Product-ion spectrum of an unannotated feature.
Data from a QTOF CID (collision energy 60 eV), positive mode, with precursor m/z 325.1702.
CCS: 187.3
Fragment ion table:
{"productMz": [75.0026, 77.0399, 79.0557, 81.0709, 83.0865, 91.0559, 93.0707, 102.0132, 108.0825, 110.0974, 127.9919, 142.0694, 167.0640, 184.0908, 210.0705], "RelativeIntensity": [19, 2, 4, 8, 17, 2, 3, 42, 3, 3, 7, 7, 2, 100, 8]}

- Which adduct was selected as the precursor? [M+H]+
- Precursor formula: C15H25N4O2S+
- Assign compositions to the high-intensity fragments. 184.0908 C8H14N3S+, 102.0132 C2H4N3S+, 83.0865 C6H11+
- Assignment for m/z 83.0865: C6H11+
- Which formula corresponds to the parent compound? C15H24N4O2S
- From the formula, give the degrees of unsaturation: 6
- 2D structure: O=C(Nc1nnc(C2CCCCC2)s1)NC1CCC(O)CC1
